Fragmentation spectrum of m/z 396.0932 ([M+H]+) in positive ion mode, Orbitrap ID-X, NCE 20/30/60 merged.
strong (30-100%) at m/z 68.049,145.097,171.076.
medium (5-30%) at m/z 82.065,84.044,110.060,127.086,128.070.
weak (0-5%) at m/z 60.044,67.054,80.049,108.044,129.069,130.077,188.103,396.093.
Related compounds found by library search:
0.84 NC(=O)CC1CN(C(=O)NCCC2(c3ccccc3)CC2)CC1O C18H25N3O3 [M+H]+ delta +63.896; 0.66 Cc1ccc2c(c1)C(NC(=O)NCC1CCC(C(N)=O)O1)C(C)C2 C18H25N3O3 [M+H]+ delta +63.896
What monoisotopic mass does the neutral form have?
395.0845
Deduce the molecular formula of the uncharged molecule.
C17H22BrN3O3
Identify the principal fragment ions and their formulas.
171.076 C7H11N2O3+; 145.097 C6H13N2O2+; 128.070 C6H10NO2+; 110.060 C6H8NO+; 68.049 C4H6N+
Q: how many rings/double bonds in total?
8
Structure, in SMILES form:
NC(=O)CC1CN(C(=O)NCC2(c3cccc(Br)c3)CC2)CC1O
